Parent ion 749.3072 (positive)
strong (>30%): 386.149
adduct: [2M+Na]+
formula: C21H21N3O3
instrument: Bruker timsTOF Pro 2
collision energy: 40 eV
ccs: 269.2
